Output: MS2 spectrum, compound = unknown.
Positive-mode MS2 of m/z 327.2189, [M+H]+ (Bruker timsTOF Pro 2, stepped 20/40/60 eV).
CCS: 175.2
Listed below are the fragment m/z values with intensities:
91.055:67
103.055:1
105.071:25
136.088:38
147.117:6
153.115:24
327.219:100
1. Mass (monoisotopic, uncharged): 326.2107
2. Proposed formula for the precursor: C19H27N4O+
3. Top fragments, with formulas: 136.088 C7H10N3+; 105.071 C8H9+; 91.055 C7H7+
4. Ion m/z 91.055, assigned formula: C7H7+
5. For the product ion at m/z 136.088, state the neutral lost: C12H17NO
6. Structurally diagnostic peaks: 91.055 = benzyl/tropylium
7. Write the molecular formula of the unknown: C19H26N4O
8. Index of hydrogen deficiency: 9
9. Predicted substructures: amide, benzene ring
10. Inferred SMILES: Cc1nc2n(n1)CCCC2NC(=O)C(Cc1ccccc1)C(C)C
